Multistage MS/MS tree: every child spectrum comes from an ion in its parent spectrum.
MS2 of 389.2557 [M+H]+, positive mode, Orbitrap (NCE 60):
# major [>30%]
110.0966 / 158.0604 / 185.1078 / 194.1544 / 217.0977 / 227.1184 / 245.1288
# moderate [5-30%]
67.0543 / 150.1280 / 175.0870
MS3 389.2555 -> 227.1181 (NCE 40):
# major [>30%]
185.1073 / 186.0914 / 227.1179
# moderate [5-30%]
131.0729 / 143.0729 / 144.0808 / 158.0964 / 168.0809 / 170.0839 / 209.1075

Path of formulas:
C21H33N4O3+ -(C7H18N2O2)-> C14H15N2O+
1. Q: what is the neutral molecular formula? C21H32N4O3
2. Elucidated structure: CC(=O)Nc1ccc(C(=O)NCCCN2CCOCC2)c(N2CCCCC2)c1
3. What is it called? 4-ACETAMIDO-N-[3-(MORPHOLIN-4-YL)PROPYL]-2-(PIPERIDIN-1-YL)BENZAMIDE
